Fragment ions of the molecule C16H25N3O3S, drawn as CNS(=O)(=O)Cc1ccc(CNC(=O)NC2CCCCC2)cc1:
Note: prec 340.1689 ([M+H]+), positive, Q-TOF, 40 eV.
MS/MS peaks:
mz 222.0853 intensity 172, mz 214.0038 intensity 49, mz 198.0589 intensity 70 (C9H12NO2S+), mz 191.0435 intensity 898, mz 167.0174 intensity 56 (C8H7O2S+), mz 165.0647 intensity 189, mz 163.0876 intensity 55 (C9H11N2O+), mz 146.0603 intensity 221 (C9H8NO+), mz 145.0578 intensity 46, mz 121.0654 intensity 124, mz 120.0815 intensity 999 (C8H10N+), mz 119.0498 intensity 63 (C8H7O+), mz 104.0624 intensity 283 (C8H8+), mz 103.0552 intensity 337 (C8H7+), mz 100.1129 intensity 51 (C6H14N+), mz 93.0706 intensity 490 (C7H9+), mz 91.0549 intensity 160 (C7H7+), mz 83.0858 intensity 64 (C6H11+), mz 79.0547 intensity 58 (C6H7+), mz 77.0389 intensity 90 (C6H5+)
Ion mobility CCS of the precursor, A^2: 176.7
